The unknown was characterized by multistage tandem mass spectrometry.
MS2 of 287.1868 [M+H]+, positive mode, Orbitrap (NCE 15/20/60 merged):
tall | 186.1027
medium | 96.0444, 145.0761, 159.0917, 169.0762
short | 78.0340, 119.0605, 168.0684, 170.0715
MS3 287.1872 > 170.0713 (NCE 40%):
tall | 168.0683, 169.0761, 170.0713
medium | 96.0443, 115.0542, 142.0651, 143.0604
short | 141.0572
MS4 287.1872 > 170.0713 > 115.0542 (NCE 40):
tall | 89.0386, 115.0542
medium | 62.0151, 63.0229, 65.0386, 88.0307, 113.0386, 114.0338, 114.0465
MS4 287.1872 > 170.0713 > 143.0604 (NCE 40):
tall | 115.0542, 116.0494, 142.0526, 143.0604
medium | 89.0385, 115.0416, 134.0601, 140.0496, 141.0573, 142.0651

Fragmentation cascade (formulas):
C16H23N4O+ -(C6H15NO)-> C10H8N3+ -(CHN3)-> C9H7+
C16H23N4O+ -(C6H15NO)-> C10H8N3+ -(CHN)-> C9H7N2+
1. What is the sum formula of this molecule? C16H22N4O
2. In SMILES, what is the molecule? Cc1nn(-c2ccccn2)c(C)c1CNCC1CCCO1
